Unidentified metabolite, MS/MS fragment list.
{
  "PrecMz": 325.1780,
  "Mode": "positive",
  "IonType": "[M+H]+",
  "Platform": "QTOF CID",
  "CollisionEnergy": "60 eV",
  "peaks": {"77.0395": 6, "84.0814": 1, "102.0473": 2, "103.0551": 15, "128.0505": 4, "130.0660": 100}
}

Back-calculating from [M+H]+, 325.1780 - 1.0073 yields a neutral mass of 324.1707 Da.
Taking C17H20N6O from the 35 candidates at 10 ppm (+2.7 ppm error, RDBE 11).
Can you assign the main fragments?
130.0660 C9H8N+, loss of C8H13N5O
128.0505 C9H6N+, loss of C8H15N5O
77.0395 C6H5+, loss of C11H16N6O; phenyl
Substructures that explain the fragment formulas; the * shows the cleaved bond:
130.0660 *Cc1cccc2cc[nH]c12
128.0505 *Cc1cccc2cc[nH]c12
Identity: 1-{1-[(1H-indol-7-yl)methyl]piperidin-3-yl}-1H-1,2,4-triazole-3-carboxamide, C17H20N6O, structure C1CC(n2cnc(C(N)=O)n2)CN(Cc2cccc3cc[nH]c23)C1.
